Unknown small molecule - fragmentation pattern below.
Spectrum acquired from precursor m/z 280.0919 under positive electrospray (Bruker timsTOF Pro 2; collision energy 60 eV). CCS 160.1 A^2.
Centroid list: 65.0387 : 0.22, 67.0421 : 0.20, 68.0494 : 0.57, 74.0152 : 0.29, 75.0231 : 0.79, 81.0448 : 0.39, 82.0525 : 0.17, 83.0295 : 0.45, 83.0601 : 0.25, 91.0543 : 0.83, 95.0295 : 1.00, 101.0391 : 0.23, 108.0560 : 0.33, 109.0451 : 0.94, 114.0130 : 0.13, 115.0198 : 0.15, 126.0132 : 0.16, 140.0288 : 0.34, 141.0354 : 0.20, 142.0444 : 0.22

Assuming [M+H]+, what neutral mass results? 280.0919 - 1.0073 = 279.0846 Da.
Elemental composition C13H14FN3OS (+1.7 ppm, RDBE 8), picked from 32 formulas within 10 ppm.
Proposed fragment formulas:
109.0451 C7H6F+, loss of C6H9N3OS; fluorobenzyl
95.0295 C6H4F+, loss of C7H11N3OS
91.0543 C7H7+, loss of C6H8FN3OS
83.0295 C5H4F+, loss of C8H11N3OS
75.0231 C6H3+, loss of C7H12FN3OS
Output: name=3-cyclopropyl-5-{[2-(2-fluorophenoxy)ethyl]sulfanyl}-4H-1,2,4-triazole; formula=C13H14FN3OS; smiles=Fc1ccccc1OCCSc1nnc(C2CC2)[nH]1
